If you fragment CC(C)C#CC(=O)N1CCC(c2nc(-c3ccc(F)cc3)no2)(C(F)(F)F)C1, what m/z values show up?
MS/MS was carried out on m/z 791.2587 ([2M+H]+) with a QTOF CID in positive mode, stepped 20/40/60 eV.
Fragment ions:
mz_values: [95.0490,396.1330]
intensity_values: [20,100]
